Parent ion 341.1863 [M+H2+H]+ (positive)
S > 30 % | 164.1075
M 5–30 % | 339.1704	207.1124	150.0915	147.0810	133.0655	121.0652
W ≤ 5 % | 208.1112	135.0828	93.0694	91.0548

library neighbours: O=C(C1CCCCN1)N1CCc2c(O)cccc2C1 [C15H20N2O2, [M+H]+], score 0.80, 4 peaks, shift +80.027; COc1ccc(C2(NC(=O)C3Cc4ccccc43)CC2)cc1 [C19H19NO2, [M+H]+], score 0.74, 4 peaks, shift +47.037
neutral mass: 338.1630
candidate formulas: C20H22N2O3 (+1.0 ppm), C15H25F3N2OS (-1.8 ppm), C15H22F4N2O2 (+4.8 ppm); 45 CHNOPSFCl formulas within 10 ppm
formula: C20H22N2O3
fragments: 207.1124 C11H15N2O2+; 164.1075 C10H14NO+; 133.0655 C9H9O+
smiles: COc1ccccc1C1CC1NC(=O)NC1c2ccccc2CC1O
name: 1-(2-hydroxy-2,3-dihydro-1H-inden-1-yl)-3-[2-(2-methoxyphenyl)cyclopropyl]urea
instrument: Bruker timsTOF Pro 2
collision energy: 20 eV
